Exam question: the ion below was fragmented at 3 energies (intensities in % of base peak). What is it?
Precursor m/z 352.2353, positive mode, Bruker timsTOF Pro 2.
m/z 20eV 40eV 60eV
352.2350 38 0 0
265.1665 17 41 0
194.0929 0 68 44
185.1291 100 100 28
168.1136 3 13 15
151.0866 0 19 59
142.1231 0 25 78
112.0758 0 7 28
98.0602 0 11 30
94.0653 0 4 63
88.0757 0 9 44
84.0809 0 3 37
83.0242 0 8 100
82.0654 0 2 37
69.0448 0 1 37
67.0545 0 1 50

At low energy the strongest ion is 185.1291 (C9H17N2O2+), but at high energy 83.0242 (C3H3N2O+) outgrows it.
- Ion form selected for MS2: [M+H]+
- Major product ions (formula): 265.1665 C13H21N4O2+, 194.0929 C9H12N3O2+, 185.1291 C9H17N2O2+, 168.1136 C8H14N3O+, 151.0866 C8H11N2O+, 142.1231 C8H16NO+, 112.0758 C6H10NO+, 98.0602 C5H8NO+
- What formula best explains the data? C17H29N5O3
- Connectivity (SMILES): Cc1noc(C2CCN(C(=O)NC(C)C(C)N3CCOCC3)CC2)n1
